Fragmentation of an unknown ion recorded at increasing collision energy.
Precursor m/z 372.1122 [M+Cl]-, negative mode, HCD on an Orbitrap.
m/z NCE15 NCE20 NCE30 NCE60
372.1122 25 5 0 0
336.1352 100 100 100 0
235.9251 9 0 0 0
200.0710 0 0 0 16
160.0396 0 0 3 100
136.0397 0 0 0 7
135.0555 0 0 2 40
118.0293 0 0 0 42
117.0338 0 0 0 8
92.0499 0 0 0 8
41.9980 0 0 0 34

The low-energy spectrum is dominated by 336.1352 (C19H18N3O3-), the high-energy spectrum by 160.0396 (C9H6NO2-).
Which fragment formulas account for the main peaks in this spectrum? 336.1352 C19H18N3O3-, 200.0710 C12H10NO2-, 160.0396 C9H6NO2-, 118.0293 C7H4NO-, 41.9980 CNO-. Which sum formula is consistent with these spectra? C19H19N3O3. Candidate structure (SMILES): o1c(=O)cc(NCCCNC(=O)c2ccc(C)nc2)c2ccccc12. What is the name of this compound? 6-methyl-N-{3-[(2-oxo-2H-chromen-4-yl)amino]propyl}nicotinamide.
